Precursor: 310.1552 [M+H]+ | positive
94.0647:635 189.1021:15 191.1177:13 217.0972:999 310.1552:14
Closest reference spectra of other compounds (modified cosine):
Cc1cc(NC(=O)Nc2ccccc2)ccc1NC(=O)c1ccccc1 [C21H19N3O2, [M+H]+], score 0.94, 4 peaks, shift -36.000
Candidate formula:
C18H19N3O2
Assign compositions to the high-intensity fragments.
217.0972 C12H13N2O2+; 94.0647 C6H8N+
What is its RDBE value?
11
Structure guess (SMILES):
Cc1ccc(NC(=O)Nc2ccccc2)cc1N1CCCC1=O
Instrument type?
Orbitrap ID-X
CE:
NCE 30
